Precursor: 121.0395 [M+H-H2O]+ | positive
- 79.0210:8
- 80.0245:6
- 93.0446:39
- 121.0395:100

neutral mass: 138.0429
candidate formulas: C6H6N2O2 (-1.0 ppm)
formula: C6H6N2O2
class: Organoheterocyclic compounds > Azoles > Imidazoles
groups: carboxylic acid, imidazole
name: urocanic acid
smiles: O=C(O)C=Cc1cnc[nH]1
reported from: Homo sapiens
instrument: Orbitrap ID-X
collision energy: NCE 20
